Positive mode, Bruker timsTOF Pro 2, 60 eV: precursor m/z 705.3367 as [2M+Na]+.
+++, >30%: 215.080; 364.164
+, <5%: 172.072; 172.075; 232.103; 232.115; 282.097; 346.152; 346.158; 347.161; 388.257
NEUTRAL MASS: 341.1739
FORMULA: C19H23N3O3
RDBE: 10
SMILES: Cc1nc(C(C)(C)C)[nH]c(=O)c1C(=O)NC1c2ccccc2CC1O
